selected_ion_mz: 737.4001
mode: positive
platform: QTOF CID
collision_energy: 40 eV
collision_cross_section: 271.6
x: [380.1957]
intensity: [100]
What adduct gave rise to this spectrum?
[2M+Na]+
Neutral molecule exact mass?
357.2052
Predicted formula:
C20H27N3O3
